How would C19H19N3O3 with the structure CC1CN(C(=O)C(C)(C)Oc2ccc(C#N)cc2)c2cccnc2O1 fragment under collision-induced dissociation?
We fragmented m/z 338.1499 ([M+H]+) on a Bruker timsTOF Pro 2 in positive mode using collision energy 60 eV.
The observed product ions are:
#m/z  RelativeIntensity  label
94.030  144  C5H4NO+
95.037  1000  C5H5NO+
110.049  142  C5H6N2O+
120.046  204  C7H6NO+
121.042  168  C6H5N2O+
123.068  74  C7H9NO+
133.077  93  C8H9N2+
149.072  140  C8H9N2O+
Ion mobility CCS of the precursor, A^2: 182.6
